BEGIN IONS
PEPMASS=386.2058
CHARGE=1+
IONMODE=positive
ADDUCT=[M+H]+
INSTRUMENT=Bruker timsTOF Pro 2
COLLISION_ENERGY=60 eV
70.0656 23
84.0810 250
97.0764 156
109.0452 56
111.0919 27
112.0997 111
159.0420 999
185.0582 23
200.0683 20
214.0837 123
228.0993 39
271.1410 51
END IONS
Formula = C19H26F3N3O2
Groups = amide, tertiary amine, benzene ring, piperazine, morpholine, trifluoromethyl
Smiles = FC(F)(F)c1ccc(CN2CCN(C(C)C(=O)N3CCOCC3)CC2)cc1
